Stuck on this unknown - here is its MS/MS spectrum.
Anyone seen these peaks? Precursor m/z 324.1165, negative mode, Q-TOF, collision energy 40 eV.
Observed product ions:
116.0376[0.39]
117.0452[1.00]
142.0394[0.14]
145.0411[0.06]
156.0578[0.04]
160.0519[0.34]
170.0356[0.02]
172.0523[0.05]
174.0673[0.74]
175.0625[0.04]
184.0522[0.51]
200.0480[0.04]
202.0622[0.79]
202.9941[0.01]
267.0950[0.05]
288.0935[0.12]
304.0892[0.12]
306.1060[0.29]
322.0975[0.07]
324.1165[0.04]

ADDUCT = [M-H]-
FORMULA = C18H16FN3O2
NAME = 1-(1H-1,3-benzodiazole-4-carbonyl)-5-(4-fluorophenyl)pyrrolidin-3-ol
SMILES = O=C(c1cccc2[nH]cnc12)N1CC(O)CC1c1ccc(F)cc1
